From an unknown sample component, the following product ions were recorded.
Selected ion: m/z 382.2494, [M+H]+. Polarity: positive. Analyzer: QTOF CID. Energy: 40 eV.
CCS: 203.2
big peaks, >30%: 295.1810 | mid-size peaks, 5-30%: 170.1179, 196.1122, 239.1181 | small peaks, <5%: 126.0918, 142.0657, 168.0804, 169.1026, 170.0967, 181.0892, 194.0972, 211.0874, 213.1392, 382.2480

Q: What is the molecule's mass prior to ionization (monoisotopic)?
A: 381.2416
Q: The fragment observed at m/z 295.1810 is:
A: C19H23N2O+
Q: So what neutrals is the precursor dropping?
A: C4H9NO (morpholine) to 295.1810
Q: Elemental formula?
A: C23H31N3O2
Q: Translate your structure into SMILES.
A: O=C(CCCCN1CCOCC1)N1CCC(c2cccc3cnccc23)CC1
